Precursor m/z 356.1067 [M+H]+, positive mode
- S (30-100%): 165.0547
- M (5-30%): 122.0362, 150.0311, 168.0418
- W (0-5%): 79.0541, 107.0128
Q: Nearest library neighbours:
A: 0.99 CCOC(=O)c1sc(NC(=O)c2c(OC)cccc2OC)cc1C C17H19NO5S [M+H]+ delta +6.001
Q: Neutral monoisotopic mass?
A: 355.0991
Q: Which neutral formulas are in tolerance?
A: C26H13NO (-0.8 ppm), C18H17N3O3S (+1.0 ppm), C13H18ClN7OS (+3.4 ppm), C15H15F6NO2 (-3.6 ppm); 48 CHNOPSFCl formulas within 5 ppm
Q: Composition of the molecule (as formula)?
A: C18H17N3O3S
Q: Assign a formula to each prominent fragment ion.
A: 165.0547 C9H9O3+, 150.0311 C8H6O3+, 122.0362 C7H6O2+
Q: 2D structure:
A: COc1cccc(OC)c1C(=O)Nc1nnc(-c2ccccc2C)s1
Q: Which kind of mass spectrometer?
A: Orbitrap ID-X
Q: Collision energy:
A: NCE 60%
